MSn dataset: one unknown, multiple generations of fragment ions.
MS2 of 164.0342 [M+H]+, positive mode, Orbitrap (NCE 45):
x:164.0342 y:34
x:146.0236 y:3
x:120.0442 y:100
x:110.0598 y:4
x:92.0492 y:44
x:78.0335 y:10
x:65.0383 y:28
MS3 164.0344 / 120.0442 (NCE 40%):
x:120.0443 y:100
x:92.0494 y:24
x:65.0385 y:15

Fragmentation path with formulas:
C8H6NO3+, minus CO2 gives C7H6NO+
Formula: C8H5NO3
Smiles: O=C(O)c1cc2cnccc2o1
